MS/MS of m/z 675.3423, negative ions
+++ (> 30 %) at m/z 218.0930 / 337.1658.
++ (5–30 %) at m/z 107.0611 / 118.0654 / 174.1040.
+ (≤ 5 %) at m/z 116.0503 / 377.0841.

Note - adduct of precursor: [2M-H]-. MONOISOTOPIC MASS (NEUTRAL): 338.1743. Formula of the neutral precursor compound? C19H22N4O2. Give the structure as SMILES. O=C(NCCCC(=O)N1CCc2ccccc21)c1cc(C2CC2)[nH]n1. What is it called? 5-cyclopropyl-N-[4-(2,3-dihydro-1H-indol-1-yl)-4-oxobutyl]-1H-pyrazole-3-carboxamide. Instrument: Bruker timsTOF Pro 2. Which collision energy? 20/40/60 eV combined. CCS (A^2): 249.3.
